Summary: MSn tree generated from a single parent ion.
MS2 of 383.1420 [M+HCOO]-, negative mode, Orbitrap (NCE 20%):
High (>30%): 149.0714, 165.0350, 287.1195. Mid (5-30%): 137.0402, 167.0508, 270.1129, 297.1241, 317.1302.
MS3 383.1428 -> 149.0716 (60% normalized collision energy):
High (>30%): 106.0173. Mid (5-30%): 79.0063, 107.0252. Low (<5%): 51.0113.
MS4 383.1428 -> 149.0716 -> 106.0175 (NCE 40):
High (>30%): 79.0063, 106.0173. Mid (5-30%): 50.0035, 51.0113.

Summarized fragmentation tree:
C18H21F2N2O5- -(C10H12F2O4)-> C8H9N2O- -(C3H7)-> C5H2N2O-
Give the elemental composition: C17H20F2N2O3
Suggested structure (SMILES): CC(C)N1C(=O)CCC1C(=O)NC1(c2c(F)cccc2F)COC1
